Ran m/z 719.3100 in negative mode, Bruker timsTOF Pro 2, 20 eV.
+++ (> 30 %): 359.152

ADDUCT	[2M-H]-
NEUTRAL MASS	360.1586
FORMULA	C21H20N4O2
